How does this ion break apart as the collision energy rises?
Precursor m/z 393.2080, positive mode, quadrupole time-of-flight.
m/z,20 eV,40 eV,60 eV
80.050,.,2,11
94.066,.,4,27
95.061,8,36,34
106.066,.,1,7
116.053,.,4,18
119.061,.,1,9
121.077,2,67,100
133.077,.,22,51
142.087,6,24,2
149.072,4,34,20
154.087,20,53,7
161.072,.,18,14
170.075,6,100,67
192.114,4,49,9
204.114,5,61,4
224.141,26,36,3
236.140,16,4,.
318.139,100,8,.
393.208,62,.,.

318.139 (C15H20N5OS+) dominates at low energy and 121.077 (C7H9N2+) at high energy.
ADDUCT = [M+H]+
FORMULA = C18H28N6O2S
SMILES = COCCN1C(=O)CC(CNc2nc(C(C)(C)C)ns2)C1c1cnn(C)c1
